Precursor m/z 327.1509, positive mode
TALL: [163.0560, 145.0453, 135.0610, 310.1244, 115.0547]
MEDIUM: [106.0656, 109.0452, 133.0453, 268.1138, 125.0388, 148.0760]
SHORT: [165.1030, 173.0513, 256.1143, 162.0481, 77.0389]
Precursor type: [M+H]+. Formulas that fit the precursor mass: C19H19FN2O2 (+1.7 ppm), C16H23ClF4 (+3.6 ppm), C15H28Cl2O3 (+6.4 ppm), C12H24FN2O5P (+9.0 ppm); 42 CHNOPSFCl formulas within 10 ppm. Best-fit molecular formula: C19H19FN2O2. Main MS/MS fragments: 310.1244 C19H17FNO2+; 163.0560 C10H8FO+; 145.0453 C10H6F+; 135.0610 C9H8F+; 115.0547 C9H7+. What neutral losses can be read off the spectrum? H3N (ammonia) to 310.1244. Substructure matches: amide; benzene ring; aryl fluoride. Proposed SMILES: c1(F)cccc(C2CC2C(=O)N(CCC(N)=O)c2ccccc2)c1. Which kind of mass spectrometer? Bruker timsTOF Pro 2. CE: stepped 20/40/60 eV. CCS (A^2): 177.1.
